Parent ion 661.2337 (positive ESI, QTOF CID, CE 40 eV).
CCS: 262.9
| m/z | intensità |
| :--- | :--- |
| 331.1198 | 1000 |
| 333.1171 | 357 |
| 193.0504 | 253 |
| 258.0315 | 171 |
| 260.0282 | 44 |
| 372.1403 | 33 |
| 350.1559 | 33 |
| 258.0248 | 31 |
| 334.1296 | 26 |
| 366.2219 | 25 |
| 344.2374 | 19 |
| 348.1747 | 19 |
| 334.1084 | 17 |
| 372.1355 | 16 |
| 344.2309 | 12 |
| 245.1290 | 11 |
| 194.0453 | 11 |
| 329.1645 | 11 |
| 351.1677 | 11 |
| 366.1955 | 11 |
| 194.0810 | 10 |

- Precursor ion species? [2M+H]+
- Formula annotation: C18H19ClN2O2
- Determine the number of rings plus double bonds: 10
- Give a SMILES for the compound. CCN(CC)C(=O)c1ccc(NC(=O)c2ccc(Cl)cc2)cc1
